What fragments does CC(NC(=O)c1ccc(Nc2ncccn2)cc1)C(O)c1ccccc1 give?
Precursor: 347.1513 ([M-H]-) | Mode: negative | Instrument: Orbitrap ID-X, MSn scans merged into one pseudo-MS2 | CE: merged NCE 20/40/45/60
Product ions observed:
large (>30%): m/z 117.046, 169.064, 170.072, 196.088, 239.094, 347.151
medium (5-30%): m/z 143.061, 195.068, 223.062, 223.099, 224.070, 269.104
